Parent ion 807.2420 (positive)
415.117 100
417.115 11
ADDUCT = [2M+Na]+
NEUTRAL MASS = 392.1267
FORMULA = C16H20N6O4S
INSTRUMENT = Bruker timsTOF Pro 2
COLLISION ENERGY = 60 eV
CCS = 269.0
